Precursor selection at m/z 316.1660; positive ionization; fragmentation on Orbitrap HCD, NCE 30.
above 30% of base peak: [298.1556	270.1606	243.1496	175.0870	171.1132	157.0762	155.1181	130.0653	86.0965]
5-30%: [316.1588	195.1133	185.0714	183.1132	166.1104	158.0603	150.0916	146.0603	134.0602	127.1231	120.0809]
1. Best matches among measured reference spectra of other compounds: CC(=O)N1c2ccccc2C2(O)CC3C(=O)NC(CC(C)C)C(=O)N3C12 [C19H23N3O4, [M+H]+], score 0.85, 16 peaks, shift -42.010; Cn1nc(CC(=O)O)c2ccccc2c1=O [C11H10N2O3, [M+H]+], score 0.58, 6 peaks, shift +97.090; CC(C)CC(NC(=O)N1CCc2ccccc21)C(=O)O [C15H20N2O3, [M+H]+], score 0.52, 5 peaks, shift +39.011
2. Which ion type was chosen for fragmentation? [M+H]+
3. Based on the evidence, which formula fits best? C17H21N3O3
4. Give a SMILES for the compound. CC(C)CC1NC(=O)C2CC3(O)c4ccccc4NC3N2C1=O
